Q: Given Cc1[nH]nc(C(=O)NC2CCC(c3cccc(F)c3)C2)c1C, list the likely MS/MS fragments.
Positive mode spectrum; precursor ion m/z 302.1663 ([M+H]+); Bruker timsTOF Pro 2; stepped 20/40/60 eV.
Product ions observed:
> 30 %: 123.056 [C6H7N2O+]
5–30 %: 109.046 [C7H6F+], 140.083 [C6H10N3O+], 302.167 [C17H21FN3O+]
≤ 5 %: 163.093 [C11H12F+]
